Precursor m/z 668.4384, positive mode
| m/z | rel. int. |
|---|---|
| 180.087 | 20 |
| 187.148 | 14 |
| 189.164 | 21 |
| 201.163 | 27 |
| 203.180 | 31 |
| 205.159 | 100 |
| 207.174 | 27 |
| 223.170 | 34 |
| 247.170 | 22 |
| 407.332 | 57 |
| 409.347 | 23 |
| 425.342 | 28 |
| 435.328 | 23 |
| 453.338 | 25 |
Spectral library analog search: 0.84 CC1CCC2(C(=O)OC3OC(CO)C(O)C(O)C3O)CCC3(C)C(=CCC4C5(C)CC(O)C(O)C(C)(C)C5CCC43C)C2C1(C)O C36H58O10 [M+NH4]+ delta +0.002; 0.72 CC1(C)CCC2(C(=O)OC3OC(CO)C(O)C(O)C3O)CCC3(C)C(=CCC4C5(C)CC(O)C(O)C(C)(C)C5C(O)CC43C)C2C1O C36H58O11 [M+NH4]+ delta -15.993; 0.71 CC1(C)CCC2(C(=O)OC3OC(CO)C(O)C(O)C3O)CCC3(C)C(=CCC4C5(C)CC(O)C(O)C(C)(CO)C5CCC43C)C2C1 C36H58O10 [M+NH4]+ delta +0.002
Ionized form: [M+NH4]+
MONOISOTOPIC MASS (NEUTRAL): 650.4030
Anyone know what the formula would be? C36H58O10
Precursor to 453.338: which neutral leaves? C6H17NO7
Assigned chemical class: Lipids and lipid-like molecules > Prenol lipids > Triterpenoids
Compound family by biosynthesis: Terpenoids / Triterpenoids
Suggested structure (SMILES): CC1(C)CCC2(C(=O)OC3OC(CO)C(O)C(O)C3O)CCC3(C)C(=CCC4C5(C)CC(O)C(O)C(C)(C)C5CCC43C)C2C1O
What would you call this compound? Arjunetin
In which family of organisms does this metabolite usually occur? Combretaceae
Which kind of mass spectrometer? Orbitrap ID-X
Energy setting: NCE 20%
